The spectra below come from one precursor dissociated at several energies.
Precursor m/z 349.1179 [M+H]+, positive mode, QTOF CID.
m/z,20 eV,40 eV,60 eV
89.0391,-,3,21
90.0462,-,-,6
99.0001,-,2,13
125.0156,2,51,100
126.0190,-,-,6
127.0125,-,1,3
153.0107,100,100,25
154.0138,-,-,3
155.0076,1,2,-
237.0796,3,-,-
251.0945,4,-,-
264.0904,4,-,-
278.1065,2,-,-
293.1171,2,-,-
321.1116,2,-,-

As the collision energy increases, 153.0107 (C8H6ClO+) gives way to 125.0156 (C7H6Cl+) as the dominant ion.
1. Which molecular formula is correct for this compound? C15H17ClN6O2
2. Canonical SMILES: Cc1cc(Cl)ccc1C(=O)N1CCN(C(=O)Cn2cnnn2)CC1
3. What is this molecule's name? 1-[4-(4-chloro-2-methylbenzoyl)piperazin-1-yl]-2-(1H-1,2,3,4-tetrazol-1-yl)ethan-1-one
